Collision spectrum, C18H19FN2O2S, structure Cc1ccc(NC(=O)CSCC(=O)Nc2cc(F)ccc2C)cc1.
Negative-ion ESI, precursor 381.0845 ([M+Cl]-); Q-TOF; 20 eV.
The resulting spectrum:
**strong, above 30% of base peak** 311.121 345.109 [C18H18FN2O2S-]
**medium, 5-30%** 124.058 [C7H7FN-] 178.035 196.024 [C9H7FNOS-]
**weak, below 5%** 124.063 220.043 [C11H10NO2S-]
Collision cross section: 187.4
